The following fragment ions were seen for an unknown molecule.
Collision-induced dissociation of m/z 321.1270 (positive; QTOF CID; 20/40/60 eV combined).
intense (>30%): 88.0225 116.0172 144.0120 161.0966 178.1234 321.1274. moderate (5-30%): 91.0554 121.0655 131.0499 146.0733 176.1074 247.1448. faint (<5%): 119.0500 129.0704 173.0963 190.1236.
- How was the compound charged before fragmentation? [M+H]+
- Give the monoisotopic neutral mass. 320.1195
- Which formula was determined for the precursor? C16H21N2O3S+
- List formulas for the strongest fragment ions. 178.1234 C11H16NO+; 116.0172 C4H6NOS+; 88.0225 C3H6NS+
- Fragment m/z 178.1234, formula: C11H16NO+
- The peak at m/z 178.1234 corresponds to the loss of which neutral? C5H5NO2S
- Are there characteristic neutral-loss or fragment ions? 91.0554 = benzyl/tropylium
- Assigned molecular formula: C16H20N2O3S
- Calculate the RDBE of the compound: 8
- Can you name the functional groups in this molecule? amide, lactam, methoxy, thioether, benzene ring, pyrrolidine
- Which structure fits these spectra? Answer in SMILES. COc1cccc(C2CCCN2C(=O)CN2CSCC2=O)c1
